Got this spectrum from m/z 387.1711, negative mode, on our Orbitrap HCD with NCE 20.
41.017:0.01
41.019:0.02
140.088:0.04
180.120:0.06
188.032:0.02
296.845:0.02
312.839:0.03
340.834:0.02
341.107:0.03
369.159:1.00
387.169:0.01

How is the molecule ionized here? [M-H]-. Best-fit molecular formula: C17H24BF3N2O4. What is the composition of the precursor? C17H23BF3N2O4-. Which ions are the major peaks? 369.159 C17H21BF3N2O3-. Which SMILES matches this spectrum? OB(O)C(CC(C)C)NC(=O)C(C)(C)NC(=O)c1ccccc1C(F)(F)F.
